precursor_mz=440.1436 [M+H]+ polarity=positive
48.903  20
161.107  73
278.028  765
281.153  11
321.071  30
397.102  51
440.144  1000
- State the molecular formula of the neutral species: C23H22FN3O3S
- Exercise: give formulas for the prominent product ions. 397.102 C21H18FN2O3S+, 278.028 C13H9FNO3S+, 161.107 C10H13N2+
- DBE: 14
- Proposed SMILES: c1ccccc1N1CCN(C(=O)c2cccc(NS(=O)(=O)c3cccc(F)c3)c2)CC1
- MS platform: Orbitrap ID-X
- Energy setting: 20% (normalized)
